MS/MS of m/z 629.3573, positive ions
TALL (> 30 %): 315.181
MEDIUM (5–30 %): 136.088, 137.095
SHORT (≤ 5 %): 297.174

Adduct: [2M+H]+
Neutral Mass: 314.1743
Formula: C17H22N4O2
Smiles: CC(C)C(=O)Nc1ccc(OCc2nnc(C3CC3)n2C)cc1
Instrument: Bruker timsTOF Pro 2
Collision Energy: 40 eV
Ccs: 242.8
